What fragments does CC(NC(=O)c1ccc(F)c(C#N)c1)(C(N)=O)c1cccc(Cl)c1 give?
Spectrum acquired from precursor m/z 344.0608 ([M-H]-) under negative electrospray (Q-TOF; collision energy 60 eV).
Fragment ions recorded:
peak_list = [(100.019,100,"C7H2N-"),(120.026,56,"C7H3FN-"),(74.003,11)]
CCS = 186.8
